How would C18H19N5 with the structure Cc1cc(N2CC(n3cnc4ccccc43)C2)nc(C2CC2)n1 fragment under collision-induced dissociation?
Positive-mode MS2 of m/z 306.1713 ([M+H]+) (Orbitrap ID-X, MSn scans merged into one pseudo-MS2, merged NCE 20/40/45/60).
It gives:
42.0338; 11 C2H4N+ / 54.0337; 24 C3H4N+ / 66.0337; 4 / 68.0493; 13 / 80.0493; 3 / 92.0493; 4 / 121.0758; 2 C7H9N2+ / 133.0758; 18 C8H9N2+ / 157.0758; 3 C10H9N2+ / 162.1024; 100 C9H12N3+ / 188.1180; 24 C11H14N3+ / 306.1713; 76 C18H20N5+
